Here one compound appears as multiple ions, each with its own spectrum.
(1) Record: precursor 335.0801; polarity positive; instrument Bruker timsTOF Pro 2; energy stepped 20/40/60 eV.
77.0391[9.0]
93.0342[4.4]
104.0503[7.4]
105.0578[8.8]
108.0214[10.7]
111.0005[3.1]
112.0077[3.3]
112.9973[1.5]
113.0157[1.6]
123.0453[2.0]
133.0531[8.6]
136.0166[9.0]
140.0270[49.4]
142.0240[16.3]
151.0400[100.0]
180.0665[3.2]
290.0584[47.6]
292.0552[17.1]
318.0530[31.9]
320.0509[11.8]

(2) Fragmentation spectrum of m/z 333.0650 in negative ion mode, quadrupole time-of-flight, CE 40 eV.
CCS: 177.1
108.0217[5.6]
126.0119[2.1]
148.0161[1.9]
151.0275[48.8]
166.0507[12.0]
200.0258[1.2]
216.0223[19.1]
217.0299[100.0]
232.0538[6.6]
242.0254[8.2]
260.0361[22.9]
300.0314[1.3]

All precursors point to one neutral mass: 334.0728 from 335.0801 as [M+H]+; 334.0723 from 333.0650 as [M-H]-.
Give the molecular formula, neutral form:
C16H15ClN2O4
Fragment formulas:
from the [M-H]- precursor, 232.0538 C13H11ClNO-; 166.0507 C8H8NO3-
Canonical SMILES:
COc1cccc(C(N)=O)c1OCC(=O)Nc1ccc(Cl)cc1
